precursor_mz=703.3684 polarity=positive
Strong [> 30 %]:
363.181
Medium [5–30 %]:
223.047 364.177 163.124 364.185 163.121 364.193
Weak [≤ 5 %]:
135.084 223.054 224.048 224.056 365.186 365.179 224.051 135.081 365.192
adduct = [2M+Na]+
neutral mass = 340.1899
formula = C19H24N4O2
precursor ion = C38H48N8NaO4+
fragments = 163.121 C8H16N2Na+
groups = tertiary amine; urea; benzene ring; piperazine
smiles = O=C(NCc1coc(-c2ccccc2)n1)N1CCN(CC2CC2)CC1
instrument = Bruker timsTOF Pro 2
collision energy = 60 eV
ccs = 269.2
